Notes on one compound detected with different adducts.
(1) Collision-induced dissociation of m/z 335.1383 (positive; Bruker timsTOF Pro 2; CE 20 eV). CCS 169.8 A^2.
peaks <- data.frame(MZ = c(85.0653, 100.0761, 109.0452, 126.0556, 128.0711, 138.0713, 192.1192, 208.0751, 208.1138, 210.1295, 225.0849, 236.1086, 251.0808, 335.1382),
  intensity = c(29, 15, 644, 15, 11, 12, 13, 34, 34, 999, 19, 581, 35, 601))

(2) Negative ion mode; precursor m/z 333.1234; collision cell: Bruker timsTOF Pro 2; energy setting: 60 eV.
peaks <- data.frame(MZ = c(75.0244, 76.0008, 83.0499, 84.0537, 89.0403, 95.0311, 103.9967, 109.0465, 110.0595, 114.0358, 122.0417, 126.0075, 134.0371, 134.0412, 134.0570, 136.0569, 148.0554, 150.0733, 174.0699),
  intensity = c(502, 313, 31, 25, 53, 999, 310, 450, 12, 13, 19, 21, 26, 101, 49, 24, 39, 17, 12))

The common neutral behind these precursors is 334.1310 from 335.1383 as [M+H]+; 334.1307 from 333.1234 as [M-H]-.
Q: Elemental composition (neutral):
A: C15H18F4N2O2
Q: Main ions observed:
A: from the [M+H]+ precursor, 251.0808 C10H11F4N2O+, 236.1086 C13H15FNO2+, 208.1138 C12H15FNO+, 109.0452 C7H6F+
Q: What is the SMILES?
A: O=C(NCC(F)(F)F)N(Cc1cccc(F)c1)CC1CCCO1
